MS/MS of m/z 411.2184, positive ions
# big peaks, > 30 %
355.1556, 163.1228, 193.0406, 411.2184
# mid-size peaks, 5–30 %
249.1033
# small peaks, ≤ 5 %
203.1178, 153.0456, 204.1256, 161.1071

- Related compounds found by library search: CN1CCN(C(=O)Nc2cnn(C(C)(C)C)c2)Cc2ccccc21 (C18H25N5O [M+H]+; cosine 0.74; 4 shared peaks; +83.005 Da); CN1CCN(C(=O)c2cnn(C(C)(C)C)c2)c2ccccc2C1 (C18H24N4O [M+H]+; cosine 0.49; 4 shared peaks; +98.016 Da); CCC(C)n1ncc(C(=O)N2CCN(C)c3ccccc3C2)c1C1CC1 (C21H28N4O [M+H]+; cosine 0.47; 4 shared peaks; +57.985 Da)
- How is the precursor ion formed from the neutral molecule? [M+H]+
- Neutral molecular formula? C23H27FN4O2
- Composition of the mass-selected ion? C23H28FN4O2+
- Which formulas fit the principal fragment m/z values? 249.1033 C13H14FN2O2+; 193.0406 C9H6FN2O2+; 163.1228 C10H15N2+
- Any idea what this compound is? 2-TERT-BUTYL-6-FLUORO-1-[2-OXO-2-(4-PHENYLPIPERAZIN-1-YL)ETHYL]-2,3-DIHYDRO-1H-INDAZOL-3-ONE
- Structure, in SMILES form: C(=O)(Cn1c2cc(F)ccc2c(=O)n1C(C)(C)C)N1CCN(c2ccccc2)CC1
- Instrument: Orbitrap ID-X
- Which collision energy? NCE 20
